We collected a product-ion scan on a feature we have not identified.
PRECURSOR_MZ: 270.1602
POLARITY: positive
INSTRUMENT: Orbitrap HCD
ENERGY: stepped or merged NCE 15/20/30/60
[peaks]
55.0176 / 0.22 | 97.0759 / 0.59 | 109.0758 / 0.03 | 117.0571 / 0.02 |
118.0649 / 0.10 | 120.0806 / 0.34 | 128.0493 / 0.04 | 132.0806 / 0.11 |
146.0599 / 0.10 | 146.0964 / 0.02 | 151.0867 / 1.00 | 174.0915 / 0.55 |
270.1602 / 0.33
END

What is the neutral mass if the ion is [M+H]+? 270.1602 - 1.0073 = 269.1529 Da.
Even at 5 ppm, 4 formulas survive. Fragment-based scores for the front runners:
C16H19N3O +0.4 ppm, 100%
C8H21ClFN7 -0.7 ppm, 54%
C8H23N5O3S +2.8 ppm, 0%
C13H20FN3O2 -3.8 ppm, 78%
Record: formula C16H19N3O; mass accuracy +0.4 ppm; RDBE 9; chosen by fragment support.
Peak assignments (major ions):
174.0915 C11H12NO+, loss of C5H8N2
151.0867 C8H11N2O+, loss of C8H9N
146.0599 C9H8NO+, loss of C7H12N2
132.0806 C9H10N+, loss of C7H10N2O
128.0493 C9H6N+, loss of C7H14N2O
120.0806 C8H10N+, loss of C8H10N2O
118.0649 C8H8N+, loss of C8H12N2O
97.0759 C5H9N2+, loss of C11H11NO
55.0176 C3H3O+, loss of C13H17N3
Annotated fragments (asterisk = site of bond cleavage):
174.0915 *CCC(=O)N1CCc2ccccc21
151.0867 *C(=O)CCn1nc(C)cc1C
146.0599 *C(=O)N1CCc2ccccc21
120.0806 *N1CCc2ccccc21
Conclusion: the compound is C(=O)(CCn1nc(C)cc1C)N1CCc2ccccc21, formula C16H19N3O.
